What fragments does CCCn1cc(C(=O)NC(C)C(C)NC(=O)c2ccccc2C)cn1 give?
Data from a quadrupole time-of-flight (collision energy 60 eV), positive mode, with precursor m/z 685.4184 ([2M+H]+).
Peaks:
91.055   14 (C7H7+); 95.025   7 (C4H3N2O+); 119.049   100 (C8H7O+); 137.071   94 (C7H9N2O+); 189.140   37 (C12H17N2+); 190.122   15 (C12H16NO+); 207.161   73 (C11H19N4+); 208.144   22 (C11H18N3O+)
CCS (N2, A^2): 264.3
